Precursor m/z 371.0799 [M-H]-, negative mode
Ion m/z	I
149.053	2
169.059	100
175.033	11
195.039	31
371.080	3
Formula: C15H15F3N4O2S
Precursor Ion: C15H14F3N4O2S-
Fragments: 195.039 C6H6F3N2O2-; 175.033 C6H5F2N2O2-; 169.059 C5H8F3N2O-
Smiles: O=C(Nc1csnc1-c1ccccc1)NC(C)C(=O)NCC(F)(F)F
Name: 2-{[(3-phenyl-1,2-thiazol-4-yl)carbamoyl]amino}-N-(2,2,2-trifluoroethyl)propanamide
Instrument: Bruker timsTOF Pro 2
Collision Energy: 20 eV
Ccs: 179.2
